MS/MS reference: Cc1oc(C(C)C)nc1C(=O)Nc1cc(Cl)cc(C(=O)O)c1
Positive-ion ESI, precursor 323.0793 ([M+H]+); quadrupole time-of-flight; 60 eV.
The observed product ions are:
67.043  35
68.014  757
69.033  64
72.985  68
80.050  58
81.057  72
82.066  873
85.029  108
90.034  269
96.044  52
96.081  234
99.000  573
110.024  999
110.061  801
124.076  306
126.011  270
152.071  264
154.006  36
154.989  25
